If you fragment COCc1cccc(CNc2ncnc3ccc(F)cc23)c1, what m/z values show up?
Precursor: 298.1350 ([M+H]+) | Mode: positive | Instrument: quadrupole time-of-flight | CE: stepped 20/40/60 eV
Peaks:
• 298.136 | 74
• 266.109 | 31
• 135.081 | 12
• 105.070 | 100
• 103.055 | 19
• 79.054 | 24
• 77.039 | 25
Ion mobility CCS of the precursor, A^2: 173.3
